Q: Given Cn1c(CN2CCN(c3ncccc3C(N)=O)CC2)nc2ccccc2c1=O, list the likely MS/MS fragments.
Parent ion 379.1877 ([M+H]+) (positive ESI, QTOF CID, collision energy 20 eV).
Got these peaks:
379.1872 100 = C20H23N6O2+
362.1664 5
219.1244 98 = C11H15N4O+
202.0996 2
188.0814 3 = C10H10N3O+
176.0834 2 = C9H10N3O+
164.0825 5 = C8H10N3O+
Ion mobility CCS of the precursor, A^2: 191.8
